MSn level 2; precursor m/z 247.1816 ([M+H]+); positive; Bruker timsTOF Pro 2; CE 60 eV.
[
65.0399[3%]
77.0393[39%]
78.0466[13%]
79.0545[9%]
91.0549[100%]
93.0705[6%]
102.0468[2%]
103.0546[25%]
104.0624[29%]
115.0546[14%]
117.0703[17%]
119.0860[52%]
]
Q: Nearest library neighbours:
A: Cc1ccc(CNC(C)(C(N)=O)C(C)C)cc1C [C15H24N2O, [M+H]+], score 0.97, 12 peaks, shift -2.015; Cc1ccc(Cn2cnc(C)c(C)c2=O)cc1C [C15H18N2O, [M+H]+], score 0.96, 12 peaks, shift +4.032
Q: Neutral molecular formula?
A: C15H22N2O
Q: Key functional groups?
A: lactam; secondary amine; benzene ring
Q: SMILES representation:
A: Cc1ccc(CNC2CCCCNC2=O)c(C)c1
